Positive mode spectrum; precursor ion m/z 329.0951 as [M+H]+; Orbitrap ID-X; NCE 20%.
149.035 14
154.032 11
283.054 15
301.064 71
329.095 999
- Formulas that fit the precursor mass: C17H16N2O3S (-1.0 ppm), C8H18FN6O3PS (-1.4 ppm), C8H16F4N2O7 (-4.7 ppm); 41 CHNOPSFCl formulas within 5 ppm
- What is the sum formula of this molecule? C17H16N2O3S
- Which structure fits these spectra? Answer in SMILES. n1cnc2sc(C)c(C)c2c1Oc1cccc(C(=O)OCC)c1
